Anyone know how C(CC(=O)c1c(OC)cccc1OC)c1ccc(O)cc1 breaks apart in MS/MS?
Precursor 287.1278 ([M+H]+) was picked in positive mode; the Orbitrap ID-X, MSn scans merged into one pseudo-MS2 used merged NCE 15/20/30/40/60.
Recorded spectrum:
msms = [
    (107.049,100,"C7H7O+"),
    (181.086,63,"C10H13O3+"),
    (77.038,27,"C6H5+"),
    (163.075,23,"C10H11O2+"),
    (51.023,22),
    (95.049,19,"C6H7O+"),
    (105.070,18,"C8H9+"),
    (135.080,13,"C9H11O+"),
    (79.054,9,"C6H7+"),
    (103.054,8,"C8H7+"),
    (55.018,7,"C3H3O+"),
    (131.049,7,"C9H7O+"),
    (269.117,5,"C17H17O3+"),
    (53.038,5),
    (91.054,4,"C7H7+")
]
